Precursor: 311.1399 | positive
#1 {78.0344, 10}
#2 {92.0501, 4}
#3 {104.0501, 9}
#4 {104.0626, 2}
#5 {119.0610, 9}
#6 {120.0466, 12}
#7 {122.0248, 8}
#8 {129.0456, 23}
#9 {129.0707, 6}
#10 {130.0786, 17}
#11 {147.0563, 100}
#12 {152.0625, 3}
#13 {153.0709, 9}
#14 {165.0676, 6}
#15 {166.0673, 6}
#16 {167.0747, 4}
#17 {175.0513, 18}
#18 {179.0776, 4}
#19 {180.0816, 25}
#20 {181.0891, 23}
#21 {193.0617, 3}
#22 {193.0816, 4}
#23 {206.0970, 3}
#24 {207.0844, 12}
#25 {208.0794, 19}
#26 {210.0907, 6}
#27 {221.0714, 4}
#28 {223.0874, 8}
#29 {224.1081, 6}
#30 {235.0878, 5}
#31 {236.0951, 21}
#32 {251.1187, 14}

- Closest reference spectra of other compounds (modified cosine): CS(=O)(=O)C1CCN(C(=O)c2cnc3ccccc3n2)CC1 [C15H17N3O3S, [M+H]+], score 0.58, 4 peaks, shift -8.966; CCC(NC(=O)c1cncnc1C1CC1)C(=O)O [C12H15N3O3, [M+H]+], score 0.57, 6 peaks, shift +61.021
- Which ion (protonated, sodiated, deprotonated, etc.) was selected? [M+H]+
- Based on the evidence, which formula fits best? C18H18N2O3
- Compound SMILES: COC(=O)c1ccc(C(=O)NC2CCC2c2ccccc2)cn1
- MS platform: Bruker timsTOF Pro 2
- Collision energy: 40 eV
- CCS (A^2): 174.8
